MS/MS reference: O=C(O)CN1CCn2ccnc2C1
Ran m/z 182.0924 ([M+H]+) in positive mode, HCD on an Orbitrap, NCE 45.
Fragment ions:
95.0602/100.0 C5H7N2+, 81.0445/41.6 C4H5N2+, 56.0494/33.2 C3H6N+, 123.0789/25.4 C6H9N3+, 182.0924/24.6 C8H12N3O2+, 136.0868/18.1 C7H10N3+, 70.0649/15.4 C4H8N+, 86.0598/12.4 C4H8NO+, 114.0548/9.3 C5H8NO2+, 83.0602/8.8 C4H7N2+, 122.0711/8.1 C6H8N3+, 109.0759/7.0 C6H9N2+
